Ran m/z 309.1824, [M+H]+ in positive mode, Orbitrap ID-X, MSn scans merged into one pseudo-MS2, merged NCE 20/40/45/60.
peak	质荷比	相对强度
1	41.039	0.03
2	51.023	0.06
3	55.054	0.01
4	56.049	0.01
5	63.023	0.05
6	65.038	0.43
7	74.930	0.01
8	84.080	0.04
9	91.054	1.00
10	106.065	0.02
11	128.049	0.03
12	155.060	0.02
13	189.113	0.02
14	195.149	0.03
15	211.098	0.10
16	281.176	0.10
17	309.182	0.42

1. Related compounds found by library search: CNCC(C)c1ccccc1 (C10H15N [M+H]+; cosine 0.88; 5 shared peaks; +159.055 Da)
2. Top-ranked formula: C17H20N6
3. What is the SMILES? CC1CCN(c2ncnc3c2nnn3Cc2ccccc2)CC1
4. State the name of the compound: 3H-[1,2,3]Triazolo[4,5-d]pyrimidine, 7-(4-methyl-1-piperidinyl)-3-(phenylmethyl)-
